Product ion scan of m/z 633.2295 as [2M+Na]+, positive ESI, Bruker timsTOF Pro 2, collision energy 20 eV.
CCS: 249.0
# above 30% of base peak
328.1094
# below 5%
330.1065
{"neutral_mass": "305.1198", "formula": "C15H19N3O2S"}
